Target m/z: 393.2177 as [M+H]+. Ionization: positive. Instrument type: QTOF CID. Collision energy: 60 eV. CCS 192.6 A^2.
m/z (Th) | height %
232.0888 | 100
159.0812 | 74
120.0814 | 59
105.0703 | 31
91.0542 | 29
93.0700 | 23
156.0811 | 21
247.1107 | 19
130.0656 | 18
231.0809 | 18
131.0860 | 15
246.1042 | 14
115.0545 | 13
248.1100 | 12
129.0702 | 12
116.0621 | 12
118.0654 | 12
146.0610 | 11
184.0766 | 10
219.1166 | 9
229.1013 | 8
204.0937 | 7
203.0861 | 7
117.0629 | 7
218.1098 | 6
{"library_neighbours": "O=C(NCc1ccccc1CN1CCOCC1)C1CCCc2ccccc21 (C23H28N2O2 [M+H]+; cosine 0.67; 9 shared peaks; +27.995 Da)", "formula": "C24H28N2O3", "diagnostic_ions": "91.0542 = benzyl/tropylium", "smiles": "c1ccc(CNC(=O)Cc2coc3c(C)c(C)ccc23)c(CN2CCOCC2)c1"}
